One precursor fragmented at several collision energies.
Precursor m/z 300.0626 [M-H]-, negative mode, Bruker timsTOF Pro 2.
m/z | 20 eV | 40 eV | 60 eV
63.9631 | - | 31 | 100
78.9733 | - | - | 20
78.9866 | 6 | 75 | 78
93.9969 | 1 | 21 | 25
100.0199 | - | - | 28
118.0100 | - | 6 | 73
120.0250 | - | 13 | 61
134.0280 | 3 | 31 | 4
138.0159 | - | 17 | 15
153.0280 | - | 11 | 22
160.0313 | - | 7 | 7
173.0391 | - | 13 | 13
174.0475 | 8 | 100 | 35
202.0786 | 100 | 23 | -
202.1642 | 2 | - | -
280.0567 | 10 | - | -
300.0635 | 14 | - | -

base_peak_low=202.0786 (C11H9FN3-); base_peak_high=63.9631 (O2S-)
{"fragments": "280.0567 C12H11FN3O2S-, 202.0786 C11H9FN3-, 174.0475 C9H5FN3-, 153.0280 C7H3F2N2-, 138.0159 C7H2F2N-, 134.0280 C4H8NO2S-, 120.0250 C7H3FN-, 118.0100 C7HFN-", "formula": "C12H13F2N3O2S", "smiles": "CS(=O)(=O)NC1CCN(c2c(F)cc(C#N)cc2F)C1"}
